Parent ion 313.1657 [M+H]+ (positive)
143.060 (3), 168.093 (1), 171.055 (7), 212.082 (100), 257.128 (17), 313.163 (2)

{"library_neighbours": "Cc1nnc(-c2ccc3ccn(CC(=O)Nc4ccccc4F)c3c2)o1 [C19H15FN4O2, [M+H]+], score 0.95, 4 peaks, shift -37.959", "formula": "C17H20N4O2", "groups": "amide; benzene ring; indole", "smiles": "CCN(CC)C(=O)Cn1ccc2ccc(-c3nnc(C)o3)cc21", "instrument": "Orbitrap ID-X", "collision_energy": "45% (normalized)"}
